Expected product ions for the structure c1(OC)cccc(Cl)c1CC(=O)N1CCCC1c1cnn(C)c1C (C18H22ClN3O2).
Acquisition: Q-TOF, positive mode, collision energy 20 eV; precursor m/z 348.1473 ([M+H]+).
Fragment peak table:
- Big peaks (>30%): 348.148 [C18H23ClN3O2+], 166.134 [C9H16N3+], 149.108 [C9H13N2+], 70.066 [C4H8N+]
- Mid-size peaks (5-30%): 252.079 [C13H15ClNO2+], 155.026 [C8H8ClO+]
- Small peaks (<5%): 224.084 [C12H15ClNO+]
